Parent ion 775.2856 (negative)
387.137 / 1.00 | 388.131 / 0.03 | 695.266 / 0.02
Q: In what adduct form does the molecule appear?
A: [2M-H]-
Q: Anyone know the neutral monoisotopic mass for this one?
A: 388.1457
Q: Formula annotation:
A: C20H24N2O4S
Q: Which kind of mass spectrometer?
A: Bruker timsTOF Pro 2
Q: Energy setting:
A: 20 eV
Q: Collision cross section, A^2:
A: 260.3
